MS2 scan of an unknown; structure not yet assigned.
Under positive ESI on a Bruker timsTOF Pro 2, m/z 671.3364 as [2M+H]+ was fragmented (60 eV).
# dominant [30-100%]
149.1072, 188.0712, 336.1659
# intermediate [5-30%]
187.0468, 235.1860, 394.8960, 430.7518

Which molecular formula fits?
C20H21N3O2
Structural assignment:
CCOc1ccc2cc(C(=O)N(Cc3ccncc3)C3CC3)[nH]c2c1
Name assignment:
N-cyclopropyl-6-ethoxy-N-[(pyridin-4-yl)methyl]-1H-indole-2-carboxamide
